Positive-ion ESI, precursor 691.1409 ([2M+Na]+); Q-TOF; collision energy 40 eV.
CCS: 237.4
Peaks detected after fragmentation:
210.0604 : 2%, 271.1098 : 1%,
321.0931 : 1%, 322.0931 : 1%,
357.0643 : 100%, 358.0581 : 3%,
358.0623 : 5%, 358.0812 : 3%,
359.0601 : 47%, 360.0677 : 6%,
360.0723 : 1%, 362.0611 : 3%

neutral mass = 334.0754
formula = C13H19ClN2O4S
